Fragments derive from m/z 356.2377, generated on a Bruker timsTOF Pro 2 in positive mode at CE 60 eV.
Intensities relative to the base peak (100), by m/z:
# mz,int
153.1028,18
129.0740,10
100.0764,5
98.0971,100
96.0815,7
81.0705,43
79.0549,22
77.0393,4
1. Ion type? [M+H]+
2. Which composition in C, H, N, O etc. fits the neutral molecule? C18H33N3O2S
3. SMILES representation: CSCC1(CCNC(=O)N2CCCCC2CN2CCOCC2)CC1
4. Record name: N-(2-{1-[(methylsulfanyl)methyl]cyclopropyl}ethyl)-2-[(morpholin-4-yl)methyl]piperidine-1-carboxamide
